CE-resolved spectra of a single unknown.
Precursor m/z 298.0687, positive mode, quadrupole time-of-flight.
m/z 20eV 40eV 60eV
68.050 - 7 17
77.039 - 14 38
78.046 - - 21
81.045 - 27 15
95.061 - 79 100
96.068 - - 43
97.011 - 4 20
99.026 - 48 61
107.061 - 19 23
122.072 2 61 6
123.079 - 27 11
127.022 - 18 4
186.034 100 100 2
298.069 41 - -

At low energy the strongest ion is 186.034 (C6H8N3O2S+), but at high energy 95.061 (C5H7N2+) outgrows it.
Adduct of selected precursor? [M+H]+. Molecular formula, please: C12H15N3O2S2. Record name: N-(4,6-dimethylpyrimidin-2-yl)-5-ethylthiophene-2-sulfonamide. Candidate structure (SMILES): CCc1ccc(S(=O)(=O)Nc2nc(C)cc(C)n2)s1.
